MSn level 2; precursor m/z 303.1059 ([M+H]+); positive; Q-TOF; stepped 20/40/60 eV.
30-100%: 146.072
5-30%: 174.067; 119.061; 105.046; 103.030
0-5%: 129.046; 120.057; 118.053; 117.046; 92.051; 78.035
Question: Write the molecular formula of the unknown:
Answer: C15H12F2N4O
Question: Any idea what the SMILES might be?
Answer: CN(CC(=O)Nc1cc(F)cc(F)c1)c1ncccc1C#N
